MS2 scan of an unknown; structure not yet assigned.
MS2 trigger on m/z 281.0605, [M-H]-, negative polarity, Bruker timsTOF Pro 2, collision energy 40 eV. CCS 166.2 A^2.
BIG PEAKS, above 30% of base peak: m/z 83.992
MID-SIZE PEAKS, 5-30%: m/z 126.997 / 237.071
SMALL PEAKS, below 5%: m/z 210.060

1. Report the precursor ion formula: C12H13N2O4S-
2. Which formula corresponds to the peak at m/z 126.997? C4H3N2OS-
3. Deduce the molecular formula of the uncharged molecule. C12H14N2O4S
4. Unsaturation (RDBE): 7
5. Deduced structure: O=C(c1cscn1)N1CC2COCCC2(C(=O)O)C1
